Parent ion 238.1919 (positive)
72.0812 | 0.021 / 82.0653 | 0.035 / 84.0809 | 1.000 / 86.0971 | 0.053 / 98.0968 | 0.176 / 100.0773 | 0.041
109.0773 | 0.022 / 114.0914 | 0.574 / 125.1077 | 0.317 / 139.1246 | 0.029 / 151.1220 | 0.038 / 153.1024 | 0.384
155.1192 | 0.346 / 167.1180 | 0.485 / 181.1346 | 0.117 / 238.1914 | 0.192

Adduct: [M+H-H2O]+
Formula: C13H25N3O2
Precursor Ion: C13H24N3O+
Diagnostic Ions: 100.0773 = methylene-morpholinium; 84.0809 = tetrahydropyridinium (piperidine type)
Smiles: CCN1CCOC(C(=O)N2CCCCC2CN)C1
Instrument: Bruker timsTOF Pro 2
Collision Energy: 40 eV
Ccs: 152.9
